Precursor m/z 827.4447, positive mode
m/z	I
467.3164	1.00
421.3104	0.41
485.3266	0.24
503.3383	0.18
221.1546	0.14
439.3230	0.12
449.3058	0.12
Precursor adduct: [M+H]+
What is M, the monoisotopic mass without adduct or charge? 826.4351
Which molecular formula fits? C42H66O16
Formula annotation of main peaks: 485.3266 C30H45O5+; 467.3164 C30H43O4+; 421.3104 C29H41O2+
Rings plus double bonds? 10
Structural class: Prenol lipids / Terpene glycosides
Assigned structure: CC1CCC2(C(=O)OC3OC(COC4OC(CO)C(O)C(O)C4O)C(O)C(O)C3O)CCC3(C)C(=CCC4C5(C)CCC(O)C(C)(C(=O)O)C5CCC43C)C2C1(C)O
MS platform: Orbitrap ID-X
Energy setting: NCE 20%
